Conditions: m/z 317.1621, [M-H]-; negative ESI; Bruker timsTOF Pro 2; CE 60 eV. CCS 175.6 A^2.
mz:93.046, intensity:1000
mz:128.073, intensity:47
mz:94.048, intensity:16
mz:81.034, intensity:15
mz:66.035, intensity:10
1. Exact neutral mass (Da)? 318.1692
2. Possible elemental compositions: C16H22N4O3 (+0.6 ppm), C13H23FN4O4 (-3.0 ppm), C15H26O7 (+4.8 ppm); 23 CHNOPSFCl formulas within 10 ppm
3. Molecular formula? C16H22N4O3
4. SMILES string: O=C(Nc1ccncc1)N1CCCC(C(=O)N2CCOCC2)C1
